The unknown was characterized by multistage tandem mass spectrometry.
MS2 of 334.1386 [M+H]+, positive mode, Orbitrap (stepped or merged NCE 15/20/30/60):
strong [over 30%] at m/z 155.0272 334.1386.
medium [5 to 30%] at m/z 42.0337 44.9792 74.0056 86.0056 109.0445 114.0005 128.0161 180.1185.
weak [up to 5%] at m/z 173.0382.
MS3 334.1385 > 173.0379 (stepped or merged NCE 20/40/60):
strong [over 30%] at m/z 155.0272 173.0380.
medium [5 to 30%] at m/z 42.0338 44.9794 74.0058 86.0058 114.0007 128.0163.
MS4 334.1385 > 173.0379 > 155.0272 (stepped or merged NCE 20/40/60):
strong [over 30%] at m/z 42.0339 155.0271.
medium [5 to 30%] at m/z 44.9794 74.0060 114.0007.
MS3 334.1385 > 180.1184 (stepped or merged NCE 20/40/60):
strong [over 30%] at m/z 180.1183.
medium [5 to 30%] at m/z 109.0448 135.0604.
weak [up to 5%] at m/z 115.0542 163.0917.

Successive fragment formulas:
C17H21FN3OS+ -(C6H6N2OS)-> C11H15FN+
{"formula": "C17H20FN3OS", "smiles": "CNc1snc(C)c1C(=O)N1CCC(Cc2ccc(F)cc2)C1"}
